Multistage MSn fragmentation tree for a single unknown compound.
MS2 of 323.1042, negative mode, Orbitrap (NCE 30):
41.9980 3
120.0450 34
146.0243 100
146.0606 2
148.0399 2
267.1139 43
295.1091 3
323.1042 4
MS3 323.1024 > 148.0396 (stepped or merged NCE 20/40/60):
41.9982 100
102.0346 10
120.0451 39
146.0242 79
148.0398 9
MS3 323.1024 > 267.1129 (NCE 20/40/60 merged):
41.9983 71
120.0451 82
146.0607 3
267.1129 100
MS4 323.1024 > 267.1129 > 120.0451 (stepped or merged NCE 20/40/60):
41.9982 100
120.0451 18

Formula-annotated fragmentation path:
C18H15N2O4- -(C10H9NO2)-> C8H6NO2-
C18H15N2O4- -(C2O2)-> C16H15N2O2- -(C9H9NO)-> C7H6NO-
{"adduct": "[M-H]-", "formula": "C18H16N2O4", "smiles": "c1cccc2c1C(O)N(CCN1C(=O)c3ccccc3C1O)C2=O"}
